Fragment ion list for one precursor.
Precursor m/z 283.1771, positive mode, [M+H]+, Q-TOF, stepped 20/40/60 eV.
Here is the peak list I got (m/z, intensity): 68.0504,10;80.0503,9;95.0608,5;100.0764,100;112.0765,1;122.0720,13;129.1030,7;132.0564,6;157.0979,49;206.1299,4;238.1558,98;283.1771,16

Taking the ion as [M+H]+, the neutral mass is 283.1771 - 1.0073 = 282.1698 Da.
The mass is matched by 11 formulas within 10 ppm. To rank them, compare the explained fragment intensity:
C13H22N4O3 +2.2 ppm, 98%
C10H23FN4O4 -1.8 ppm, 69%
C8H23ClN8O +5.3 ppm, 69%
Formula C13H22N4O3 matches the most product ion signal (+2.2 ppm, 5 rings plus double bonds).
So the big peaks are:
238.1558 C12H20N3O2+, loss of formamide (or NH3 + CO) (CH3NO)
157.0979 C7H13N2O2+, loss of C6H10N2O
129.1030 C6H13N2O+, loss of C7H10N2O2
122.0720 C6H8N3+, loss of C7H15NO3
100.0764 C5H10NO+, loss of C8H13N3O2
80.0503 C5H6N+, loss of C8H17N3O3
68.0504 C4H6N+, loss of C9H17N3O3
Conclusion: (2S,4S)-1-[(5-tert-butyl-1,2,4-oxadiazol-3-yl)methyl]-4-methoxypyrrolidine-2-carboxamide, C13H22N4O3, COC1CC(C(N)=O)N(Cc2noc(C(C)(C)C)n2)C1.
